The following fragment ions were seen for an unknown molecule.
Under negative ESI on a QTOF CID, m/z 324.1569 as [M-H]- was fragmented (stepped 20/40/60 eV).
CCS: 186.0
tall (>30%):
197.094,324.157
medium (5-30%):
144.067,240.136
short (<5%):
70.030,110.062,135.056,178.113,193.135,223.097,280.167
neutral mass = 325.1638
precursor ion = C15H22N3O5-
fragments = 280.167 C14H22N3O3-; 240.136 C11H18N3O3-; 144.067 C6H10NO3-; 135.056 C7H7N2O-; 110.062 C6H8NO-; 70.030 C3H4NO-
neutral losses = CO2 (carbon dioxide) to 280.167
formula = C15H23N3O5
rdbe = 6
groups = carboxylic acid, amide, morpholine
smiles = O1CCN(C(=O)CCc2nc(C(C)(C)C)no2)CC1CC(=O)O
